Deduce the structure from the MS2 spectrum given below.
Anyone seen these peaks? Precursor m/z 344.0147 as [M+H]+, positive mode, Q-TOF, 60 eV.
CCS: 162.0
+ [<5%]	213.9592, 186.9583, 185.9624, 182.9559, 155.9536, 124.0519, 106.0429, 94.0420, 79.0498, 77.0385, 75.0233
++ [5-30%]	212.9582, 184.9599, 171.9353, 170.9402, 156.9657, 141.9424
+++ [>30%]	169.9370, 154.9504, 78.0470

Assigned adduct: [M+H]+. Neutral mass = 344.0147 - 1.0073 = 343.0074 Da.
Allowing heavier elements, C13H14BrNO5 fits at +5.5 ppm (RDBE 7).
Key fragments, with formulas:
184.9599 C7H6BrO+, loss of C6H9NO4
169.9370 C6H3BrO+, loss of C7H12NO4
156.9657 C6H6Br+, loss of C7H9NO5
154.9504 C6H4Br+, loss of C7H11NO5
141.9424 C5H3Br+, loss of C8H12NO5
78.0470 C6H6+, loss of C7H9BrNO5
77.0385 C6H5+, loss of C7H10BrNO5; phenyl
Structural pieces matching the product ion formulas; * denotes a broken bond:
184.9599 *c1cc(OC)ccc1Br
169.9370 *Oc1ccc(Br)c(*)c1
156.9657 *c1ccc(Br)c(*)c1
154.9504 *c1ccc(Br)c(*)c1
These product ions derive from COc1ccc(Br)c(C(=O)N2CCOC(C(=O)O)C2)c1, molecular formula C13H14BrNO5.
